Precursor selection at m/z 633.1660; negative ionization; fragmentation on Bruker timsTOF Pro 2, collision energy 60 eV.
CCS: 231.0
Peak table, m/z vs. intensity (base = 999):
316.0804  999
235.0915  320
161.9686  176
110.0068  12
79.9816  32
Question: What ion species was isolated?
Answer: [2M-H]-
Question: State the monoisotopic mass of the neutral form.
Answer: 317.0868
Question: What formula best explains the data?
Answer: C12H19N3O3S2
Question: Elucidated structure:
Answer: CC1(C)CCNC1C(=O)NCc1ccc(S(N)(=O)=O)s1
